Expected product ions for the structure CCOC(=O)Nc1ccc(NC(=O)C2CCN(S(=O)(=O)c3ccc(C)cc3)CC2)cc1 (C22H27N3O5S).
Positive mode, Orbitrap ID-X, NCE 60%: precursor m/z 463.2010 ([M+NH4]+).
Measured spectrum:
65.0386 3, 82.0651 18, 91.0543 33, 98.0601 6, 109.0648 50, 119.0605 33, 155.0162 100, 184.0429 14
